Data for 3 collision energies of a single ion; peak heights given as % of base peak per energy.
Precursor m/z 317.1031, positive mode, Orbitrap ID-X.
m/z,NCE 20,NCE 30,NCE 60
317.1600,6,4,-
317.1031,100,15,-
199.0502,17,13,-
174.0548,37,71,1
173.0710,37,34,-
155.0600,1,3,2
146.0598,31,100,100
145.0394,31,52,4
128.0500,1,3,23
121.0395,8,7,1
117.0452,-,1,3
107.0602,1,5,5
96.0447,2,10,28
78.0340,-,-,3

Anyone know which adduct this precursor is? [M+H]+. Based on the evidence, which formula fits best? C18H12N4O2. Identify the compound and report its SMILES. N(C(=O)c1ccc2ccccc2n1)c1cc(-c2ccccn2)no1. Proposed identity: N-[3-(PYRIDIN-2-YL)-1,2-OXAZOL-5-YL]QUINOLINE-2-CARBOXAMIDE.
